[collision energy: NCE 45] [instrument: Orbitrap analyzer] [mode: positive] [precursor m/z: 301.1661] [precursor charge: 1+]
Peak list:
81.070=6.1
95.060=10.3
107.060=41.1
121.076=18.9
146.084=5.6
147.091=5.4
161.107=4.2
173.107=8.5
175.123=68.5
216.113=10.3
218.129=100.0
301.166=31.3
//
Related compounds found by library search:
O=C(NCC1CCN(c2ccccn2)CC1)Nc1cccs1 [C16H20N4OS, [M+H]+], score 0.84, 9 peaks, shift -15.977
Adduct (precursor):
[M+H]+
Molecular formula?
C16H20N4O2
What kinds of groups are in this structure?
amide, pyridine, piperidine
Structure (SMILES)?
Cc1cc(C(=O)NCC2CCN(c3ccccn3)CC2)no1
